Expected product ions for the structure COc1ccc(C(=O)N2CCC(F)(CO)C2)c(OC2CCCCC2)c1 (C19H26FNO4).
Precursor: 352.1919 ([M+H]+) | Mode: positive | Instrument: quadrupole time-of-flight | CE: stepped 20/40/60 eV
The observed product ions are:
82.0659; 2 [C5H8N+] / 95.0499; 7 / 100.0765; 4 [C5H10NO+] / 108.0215; 2 / 120.0824; 4 [C5H11FNO+] / 146.0616; 4 [C6H9FNO2+] / 151.0396; 98 / 233.1177; 7 [C14H17O3+] / 250.1084; 2 [C13H16NO4+] / 270.1148; 100 [C13H17FNO4+]
352.1931; 7 [C19H27FNO4+]
